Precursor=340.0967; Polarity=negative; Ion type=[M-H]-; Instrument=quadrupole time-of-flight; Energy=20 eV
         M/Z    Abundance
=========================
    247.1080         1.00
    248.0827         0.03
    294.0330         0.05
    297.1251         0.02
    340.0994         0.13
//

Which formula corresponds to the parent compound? C14H19N3O5S. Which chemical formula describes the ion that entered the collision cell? C14H18N3O5S-. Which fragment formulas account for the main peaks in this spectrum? 294.0330 C12H10N2O5S-; 247.1080 C13H15N2O3-. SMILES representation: CNS(=O)(=O)N1CCN(C(=O)c2cccc3c2OCCO3)CC1.
